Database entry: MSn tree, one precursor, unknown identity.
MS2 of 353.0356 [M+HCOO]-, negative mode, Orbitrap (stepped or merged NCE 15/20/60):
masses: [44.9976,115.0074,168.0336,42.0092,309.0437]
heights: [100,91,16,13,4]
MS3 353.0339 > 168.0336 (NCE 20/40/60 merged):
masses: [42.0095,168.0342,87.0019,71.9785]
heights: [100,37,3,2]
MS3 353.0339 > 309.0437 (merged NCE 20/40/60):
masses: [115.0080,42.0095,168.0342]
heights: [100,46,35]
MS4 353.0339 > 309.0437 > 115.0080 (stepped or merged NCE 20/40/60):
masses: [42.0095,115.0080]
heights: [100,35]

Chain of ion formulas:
C9H9N10O2S2- -(CO2)-> C8H9N10S2- -(C6H6N6S)-> C2H3N4S-
FORMULA	C8H8N10S2
SMILES	n1nc(Sc2nnnn2C)ccc1Sc1nnnn1C
